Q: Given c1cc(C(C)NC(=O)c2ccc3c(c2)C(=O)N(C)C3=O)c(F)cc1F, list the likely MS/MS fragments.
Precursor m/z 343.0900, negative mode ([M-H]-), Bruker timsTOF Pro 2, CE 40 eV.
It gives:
| Mass | height % | annotation |
| :-: | :-: | :-: |
| 113.021 | 20 | C6H3F2- |
| 160.041 | 100 | C9H6NO2- |
| 185.036 | 21 | C10H5N2O2- |
| 264.047 | 20 | C16H7FNO2- |
| 265.054 | 23 | C16H8FNO2- |
| 280.078 | 72 | C17H11FNO2- |
| 307.053 | 36 | C17H8FN2O3- |
| 308.061 | 38 | C17H9FN2O3- |
